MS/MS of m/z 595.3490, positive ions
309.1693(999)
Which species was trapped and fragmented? [2M+Na]+. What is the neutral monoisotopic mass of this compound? 286.1794. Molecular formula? C16H22N4O. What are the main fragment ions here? 309.1693 C16H22N4NaO+. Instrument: Bruker timsTOF Pro 2. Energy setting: 60 eV. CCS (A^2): 250.9.
